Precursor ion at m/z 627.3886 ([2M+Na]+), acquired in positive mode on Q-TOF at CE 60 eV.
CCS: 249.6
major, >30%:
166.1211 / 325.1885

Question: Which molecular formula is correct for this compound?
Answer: C18H26N2O2
Question: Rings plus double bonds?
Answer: 7
Question: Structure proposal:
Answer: CN(CC1CCCCC1O)C(=O)NCC1Cc2ccccc21
